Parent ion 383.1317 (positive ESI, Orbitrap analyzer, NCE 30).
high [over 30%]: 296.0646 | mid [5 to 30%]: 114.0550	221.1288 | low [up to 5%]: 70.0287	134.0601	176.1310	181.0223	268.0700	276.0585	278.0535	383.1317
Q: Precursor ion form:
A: [M+H]+
Q: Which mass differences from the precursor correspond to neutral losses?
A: C4H9NO (morpholine) to 296.0646
Q: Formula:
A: C17H17F3N4O3
Q: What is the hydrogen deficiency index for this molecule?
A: 10
Q: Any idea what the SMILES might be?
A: Cc1c(NC(=O)c2cc(C(F)(F)F)[nH]n2)cccc1C(=O)N1CCOCC1
